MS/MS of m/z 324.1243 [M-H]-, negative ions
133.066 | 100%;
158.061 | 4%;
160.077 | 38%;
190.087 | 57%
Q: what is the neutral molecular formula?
C19H19NO4
Peak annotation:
190.087 C11H12NO2-; 160.077 C10H10NO-; 133.066 C9H9O-
Suggested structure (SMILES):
N(C)(Cc1ccc(C(=O)O)cc1)C(=O)C1COc2ccccc2C1
MS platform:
Bruker timsTOF Pro 2
Collision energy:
40 eV
CCS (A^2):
201.9
